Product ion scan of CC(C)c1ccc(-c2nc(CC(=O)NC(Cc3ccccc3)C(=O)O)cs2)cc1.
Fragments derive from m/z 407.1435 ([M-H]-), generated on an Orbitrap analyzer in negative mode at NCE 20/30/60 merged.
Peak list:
Big peaks, over 30% | 164.070 [C9H10NO2-]; 147.044 [C9H7O2-]
Mid-size peaks, 5 to 30% | 72.008 [C2H2NO2-]; 407.141 [C23H23N2O3S-]
